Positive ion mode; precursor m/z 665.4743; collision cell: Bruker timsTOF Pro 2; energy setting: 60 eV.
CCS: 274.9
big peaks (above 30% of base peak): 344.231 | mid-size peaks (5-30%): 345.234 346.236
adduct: [2M+Na]+
formula: C18H31N3O2
